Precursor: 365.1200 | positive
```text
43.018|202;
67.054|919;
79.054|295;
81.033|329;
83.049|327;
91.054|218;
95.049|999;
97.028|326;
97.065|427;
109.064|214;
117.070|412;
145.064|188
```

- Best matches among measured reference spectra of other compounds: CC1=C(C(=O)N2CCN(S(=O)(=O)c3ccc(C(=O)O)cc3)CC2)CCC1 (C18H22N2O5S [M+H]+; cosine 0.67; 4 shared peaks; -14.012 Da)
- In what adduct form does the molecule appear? [M+Na]+
- Neutral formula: C16H22O8
- Looking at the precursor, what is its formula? C16H22NaO8+
- Fragment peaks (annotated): 97.065 C6H9O+; 95.049 C6H7O+; 67.054 C5H7+
- Which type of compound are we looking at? Organic acids and derivatives > Carboxylic acids and derivatives > Tricarboxylic acids and derivatives
- Proper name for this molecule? 6-(1,2-Dihydroxy-5,6-diacetoxy-3-heptenyl)-5,6-dihydro-2H-pyran-2-one
- What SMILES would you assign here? CC(=O)OC(C=CC(O)C(O)C1CC=CC(=O)O1)C(C)OC(C)=O
- source_family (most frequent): Lamiaceae
- MS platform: Orbitrap ID-X
- Collision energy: NCE 60%
